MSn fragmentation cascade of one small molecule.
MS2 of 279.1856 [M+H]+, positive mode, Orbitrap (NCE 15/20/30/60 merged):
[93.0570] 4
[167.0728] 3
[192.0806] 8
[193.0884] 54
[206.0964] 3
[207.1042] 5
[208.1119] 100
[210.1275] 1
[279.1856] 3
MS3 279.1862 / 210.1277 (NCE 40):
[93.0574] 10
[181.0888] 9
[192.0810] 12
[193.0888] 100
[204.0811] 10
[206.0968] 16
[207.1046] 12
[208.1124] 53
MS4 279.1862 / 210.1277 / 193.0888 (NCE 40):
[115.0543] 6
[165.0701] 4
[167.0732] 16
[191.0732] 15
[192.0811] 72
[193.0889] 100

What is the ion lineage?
C19H23N2+, minus C4H7N gives C15H16N+, minus CH5 gives C14H11N+
1. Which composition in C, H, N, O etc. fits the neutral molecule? C19H22N2
2. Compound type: Benzene and substituted derivatives / Styrenes
3. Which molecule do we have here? triprolidine
4. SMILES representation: Cc1ccc(C(=CCN2CCCC2)c2ccccn2)cc1
